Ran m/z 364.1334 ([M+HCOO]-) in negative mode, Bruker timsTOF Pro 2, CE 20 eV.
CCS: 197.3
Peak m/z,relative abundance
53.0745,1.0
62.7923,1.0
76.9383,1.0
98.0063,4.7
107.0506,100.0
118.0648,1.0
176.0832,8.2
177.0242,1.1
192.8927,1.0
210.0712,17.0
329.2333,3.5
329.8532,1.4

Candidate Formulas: C16H21N3O2S (-0.8 ppm), C14H23FNO4P (+1.0 ppm), C17H22NO3P (+4.6 ppm); 43 CHNOPSFCl formulas within 10 ppm
Formula: C16H21N3O2S
Fragments: 210.0712 C9H12N3OS-, 107.0506 C7H7O-, 98.0063 C4H4NS-
Groups: urea, benzene ring, thiazole
Smiles: Cc1ccc(OCC(C)NC(=O)NCc2nc(C)cs2)cc1
